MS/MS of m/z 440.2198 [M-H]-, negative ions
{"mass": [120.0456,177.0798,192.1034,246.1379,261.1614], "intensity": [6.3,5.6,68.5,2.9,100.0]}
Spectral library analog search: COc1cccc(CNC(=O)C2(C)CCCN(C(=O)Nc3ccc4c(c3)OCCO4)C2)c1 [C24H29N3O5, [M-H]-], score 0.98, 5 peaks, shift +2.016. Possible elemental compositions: C16H33ClFN7O4 (+0.9 ppm), C24H31N3O5 (+1.6 ppm), C19H32ClN7O3 (+3.5 ppm), C19H31F4N3O4 (+4.5 ppm), C19H40ClN3O2S2 (+4.6 ppm); 49 CHNOPSFCl formulas within 5 ppm. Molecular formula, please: C24H31N3O5. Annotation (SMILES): COc1cccc(CNC(=O)C2(C)CCCN(C(=O)Nc3cc(OC)cc(OC)c3)C2)c1. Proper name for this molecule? N1-(3,5-DIMETHOXYPHENYL)-N3-[(3-METHOXYPHENYL)METHYL]-3-METHYLPIPERIDINE-1,3-DICARBOXAMIDE. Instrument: Orbitrap ID-X. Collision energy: NCE 60%.
